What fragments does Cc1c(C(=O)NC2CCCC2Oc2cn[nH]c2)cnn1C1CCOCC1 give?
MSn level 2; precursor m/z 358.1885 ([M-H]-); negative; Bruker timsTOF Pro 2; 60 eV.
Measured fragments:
# ≤ 5 %
165.1017
# 5–30 %
80.0510, 81.0467, 107.0606
# > 30 %
82.0180
Ion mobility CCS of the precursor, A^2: 189.1
